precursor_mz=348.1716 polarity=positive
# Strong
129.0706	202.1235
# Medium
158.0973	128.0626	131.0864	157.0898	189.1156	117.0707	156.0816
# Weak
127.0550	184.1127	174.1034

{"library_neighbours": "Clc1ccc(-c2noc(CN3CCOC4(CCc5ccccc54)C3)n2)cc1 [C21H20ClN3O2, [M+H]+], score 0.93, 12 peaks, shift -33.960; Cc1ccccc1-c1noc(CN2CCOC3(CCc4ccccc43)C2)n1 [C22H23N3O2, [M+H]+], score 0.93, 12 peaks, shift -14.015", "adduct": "[M+H]+", "formula": "C21H21N3O2", "rdbe": "13", "groups": "tertiary amine, benzene ring, morpholine", "smiles": "c1ccc(-c2noc(CN3CCOC4(CCc5ccccc54)C3)n2)cc1", "name": "4'-[(3-phenyl-1,2,4-oxadiazol-5-yl)methyl]-2,3-dihydrospiro[indene-1,2'-morpholine]", "instrument": "Bruker timsTOF Pro 2", "collision_energy": "40 eV", "ccs": "186.9"}
